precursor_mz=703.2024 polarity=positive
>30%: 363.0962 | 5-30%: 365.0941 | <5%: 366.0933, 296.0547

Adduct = [2M+Na]+
Neutral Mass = 340.1057
Formula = C16H18F2N2O2S
Instrument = Bruker timsTOF Pro 2
Collision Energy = 40 eV
Ccs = 249.0
